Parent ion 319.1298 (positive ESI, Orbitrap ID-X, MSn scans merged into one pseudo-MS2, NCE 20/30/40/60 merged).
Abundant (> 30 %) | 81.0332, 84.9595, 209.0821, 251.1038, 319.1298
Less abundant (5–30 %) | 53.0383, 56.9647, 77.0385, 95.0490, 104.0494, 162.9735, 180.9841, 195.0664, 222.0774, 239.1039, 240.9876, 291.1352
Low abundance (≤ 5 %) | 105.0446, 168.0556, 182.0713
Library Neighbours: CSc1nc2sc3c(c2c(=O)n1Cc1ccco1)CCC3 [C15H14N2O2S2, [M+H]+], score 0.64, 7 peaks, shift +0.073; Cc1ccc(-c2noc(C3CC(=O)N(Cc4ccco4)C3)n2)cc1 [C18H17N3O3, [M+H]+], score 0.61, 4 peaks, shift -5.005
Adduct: [M+H]+
Neutral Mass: 318.1229
Formula: C17H14N6O
Precursor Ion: C17H15N6O+
Fragments: 251.1038 C13H11N6+, 239.1039 C12H11N6+, 222.0774 C12H8N5+, 81.0332 C5H5O+, 77.0385 C6H5+
Diagnostic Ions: 77.0385 = phenyl
Smiles: c1ccc(Nc2nc(NCc3ccco3)nc3nccnc23)cc1
